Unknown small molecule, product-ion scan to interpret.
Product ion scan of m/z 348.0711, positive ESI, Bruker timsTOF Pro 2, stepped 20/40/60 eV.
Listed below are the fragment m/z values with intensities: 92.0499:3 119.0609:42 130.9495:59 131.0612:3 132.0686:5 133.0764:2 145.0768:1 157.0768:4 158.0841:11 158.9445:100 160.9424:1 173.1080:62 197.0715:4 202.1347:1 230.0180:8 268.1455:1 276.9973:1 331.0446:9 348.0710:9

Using [M+H]+, the arithmetic 348.0711 - 1.0073 gives 347.0638 Da for M.
Allowing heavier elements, C16H18BrN3O fits at +1.4 ppm (RDBE 9).
MS2 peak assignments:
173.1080 C11H13N2+, loss of C5H6BrNO
158.9445 C5H4BrO+, loss of C11H15N3
158.0841 C10H10N2+, loss of C6H9BrNO
130.9495 C4H4Br+, loss of C12H15N3O
119.0609 C7H7N2+, loss of C9H12BrNO
Answer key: [1-(1H-1,3-benzodiazol-2-yl)-2-methylpropyl][(5-bromofuran-2-yl)methyl]amine (C16H18BrN3O); SMILES CC(C)C(NCc1ccc(Br)o1)c1nc2ccccc2[nH]1
Exact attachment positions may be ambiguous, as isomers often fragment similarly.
